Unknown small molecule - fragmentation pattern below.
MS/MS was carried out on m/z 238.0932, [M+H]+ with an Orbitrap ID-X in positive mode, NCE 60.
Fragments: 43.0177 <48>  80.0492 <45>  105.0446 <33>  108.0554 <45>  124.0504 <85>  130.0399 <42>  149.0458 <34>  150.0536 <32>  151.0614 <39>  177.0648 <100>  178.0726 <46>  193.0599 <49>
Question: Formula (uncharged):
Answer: C9H11N5O3
Question: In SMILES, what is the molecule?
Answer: CC(O)C(O)c1cnc2[nH]c(N)nc(=O)c2n1
